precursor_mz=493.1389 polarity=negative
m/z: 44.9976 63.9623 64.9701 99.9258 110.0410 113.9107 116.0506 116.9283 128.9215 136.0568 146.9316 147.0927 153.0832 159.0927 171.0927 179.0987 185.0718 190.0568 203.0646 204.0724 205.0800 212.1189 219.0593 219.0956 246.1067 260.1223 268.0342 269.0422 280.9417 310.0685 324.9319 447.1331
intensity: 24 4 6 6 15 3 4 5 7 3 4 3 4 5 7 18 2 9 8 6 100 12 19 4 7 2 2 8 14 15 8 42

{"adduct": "[M+HCOO]-", "candidate_formulas": "C21H25FN4O2S2 (+0.9 ppm), C15H27F3N4O4S2 (-4.2 ppm), C15H27ClF6N2O2S (+4.7 ppm), C17H25FN4O7S (-4.7 ppm), C12H24Cl2F2N10O2 (-4.9 ppm); 134 CHNOPSFCl formulas within 5 ppm", "formula": "C21H25FN4O2S2", "precursor_ion": "C22H26FN4O4S2-", "neutral_losses": "CH2O2 (formic acid from the adduct) to 447.1331", "smiles": "Cc1[nH]nc(-c2c(C)sc(C)c2S(=O)(=O)N2CCN(c3ccccc3F)CC2)c1C", "name": "1-{[4-(3,4-DIMETHYL-1H-PYRAZOL-5-YL)-2,5-DIMETHYLTHIOPHEN-3-YL]SULFONYL}-4-(2-FLUOROPHENYL)PIPERAZINE", "instrument": "Orbitrap ID-X, MSn scans merged into one pseudo-MS2", "collision_energy": "merged NCE 15/20/40/60"}
